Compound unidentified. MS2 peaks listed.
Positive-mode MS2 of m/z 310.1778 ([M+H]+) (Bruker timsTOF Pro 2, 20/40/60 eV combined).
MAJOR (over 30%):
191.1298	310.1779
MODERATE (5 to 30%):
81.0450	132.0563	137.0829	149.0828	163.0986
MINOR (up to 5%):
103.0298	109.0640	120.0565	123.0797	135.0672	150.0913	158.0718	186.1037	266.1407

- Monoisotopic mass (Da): 309.1702
- What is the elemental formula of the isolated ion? C16H20N7+
- What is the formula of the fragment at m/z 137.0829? C6H9N4+
- Molecular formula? C16H19N7
- Determine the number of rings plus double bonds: 11
- Assigned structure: c1(NCC2CCCN2c2cc(NC)ncn2)cccc(C#N)n1
